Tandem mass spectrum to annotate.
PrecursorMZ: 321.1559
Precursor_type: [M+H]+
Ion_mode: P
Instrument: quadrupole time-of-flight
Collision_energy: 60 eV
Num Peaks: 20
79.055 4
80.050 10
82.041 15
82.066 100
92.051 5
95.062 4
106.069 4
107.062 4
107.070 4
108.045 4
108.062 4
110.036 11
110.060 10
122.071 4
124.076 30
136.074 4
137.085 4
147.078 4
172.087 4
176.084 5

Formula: C15H20N4O4
Enter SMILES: Cc1noc(C)c1C(C)C(=O)Nc1cnn(C(C)(C)C(=O)O)c1
